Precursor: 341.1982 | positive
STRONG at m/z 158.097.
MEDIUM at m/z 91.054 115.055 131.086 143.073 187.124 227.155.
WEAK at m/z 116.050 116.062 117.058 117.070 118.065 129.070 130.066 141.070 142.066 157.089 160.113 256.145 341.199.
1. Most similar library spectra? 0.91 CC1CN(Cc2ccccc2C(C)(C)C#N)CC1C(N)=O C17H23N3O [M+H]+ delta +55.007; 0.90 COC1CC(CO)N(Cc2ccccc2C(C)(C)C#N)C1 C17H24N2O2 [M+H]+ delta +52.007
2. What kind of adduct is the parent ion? [M+H]+
3. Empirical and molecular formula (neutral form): C19H24N4O2
4. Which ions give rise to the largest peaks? 187.124 C12H15N2+; 158.097 C11H12N+; 143.073 C10H9N+; 131.086 C10H11+; 91.054 C7H7+
5. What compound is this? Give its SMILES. Cn1cc(OC2CN(Cc3ccccc3C(C)(C)C#N)CC2O)cn1
6. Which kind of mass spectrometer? Bruker timsTOF Pro 2
7. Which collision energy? 40 eV
8. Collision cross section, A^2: 184.5
